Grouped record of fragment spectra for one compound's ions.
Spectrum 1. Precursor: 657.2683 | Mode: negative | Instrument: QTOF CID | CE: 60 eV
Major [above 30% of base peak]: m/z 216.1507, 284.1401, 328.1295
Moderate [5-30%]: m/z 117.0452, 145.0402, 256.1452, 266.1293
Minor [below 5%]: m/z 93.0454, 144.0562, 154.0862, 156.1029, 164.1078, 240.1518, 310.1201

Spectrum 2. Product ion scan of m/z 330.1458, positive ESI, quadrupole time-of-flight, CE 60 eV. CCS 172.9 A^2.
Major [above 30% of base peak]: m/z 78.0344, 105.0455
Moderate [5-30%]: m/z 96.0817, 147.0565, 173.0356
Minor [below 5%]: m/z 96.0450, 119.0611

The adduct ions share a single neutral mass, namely 329.1378 from 657.2683 as [2M-H]-; 329.1385 from 330.1458 as [M+H]+.
Question: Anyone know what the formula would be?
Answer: C17H19N3O4
Question: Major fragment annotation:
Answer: from the [2M-H]- precursor, 328.1295 C17H18N3O4-; 284.1401 C16H18N3O2-; 266.1293 C16H16N3O-; 256.1452 C15H18N3O-; 145.0402 C8H5N2O-
Question: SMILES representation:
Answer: O=C(O)CCC1CCCN(C(=O)c2cnc3ccccn3c2=O)C1
